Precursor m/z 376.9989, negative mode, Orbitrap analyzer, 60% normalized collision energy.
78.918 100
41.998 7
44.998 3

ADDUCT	[M+HCOO]-
NEUTRAL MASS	332.0008
FORMULA	C11H13BrN2O5
PRECURSOR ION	C12H14BrN2O7-
CLASS	Nucleosides, nucleotides, and analogues > Pyrimidine nucleosides > Pyrimidine 2-deoxyribonucleosides
SMILES	C(=CBr)c1cn(C2CC(O)C(CO)O2)c(=O)[nH]c1=O
NAME	Brivudine
